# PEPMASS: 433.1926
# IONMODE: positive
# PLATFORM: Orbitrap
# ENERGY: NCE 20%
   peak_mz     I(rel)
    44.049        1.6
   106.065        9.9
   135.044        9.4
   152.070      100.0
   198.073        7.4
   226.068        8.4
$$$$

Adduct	[M+H]+
Neutral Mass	432.1861
Formula	C23H26F2N2O4
Smiles	CC(NC(=O)Cc1cc(F)cc(F)c1)C(=O)NC(C(=O)OC(C)(C)C)c1ccccc1
Name	dapt
